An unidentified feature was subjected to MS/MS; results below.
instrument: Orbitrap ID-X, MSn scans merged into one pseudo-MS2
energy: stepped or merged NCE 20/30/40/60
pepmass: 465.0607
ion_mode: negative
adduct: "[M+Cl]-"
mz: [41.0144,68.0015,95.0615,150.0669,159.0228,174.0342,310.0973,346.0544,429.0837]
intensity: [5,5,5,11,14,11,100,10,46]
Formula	C15H22N6O3S3
Smiles	CCSc1nnc(NC(=O)C2CCN(S(=O)(=O)c3cn(CC)cn3)CC2)s1
Name	1-[(1-ETHYL-1H-IMIDAZOL-4-YL)SULFONYL]-N-[5-(ETHYLSULFANYL)-1,3,4-THIADIAZOL-2-YL]PIPERIDINE-4-CARBOXAMIDE
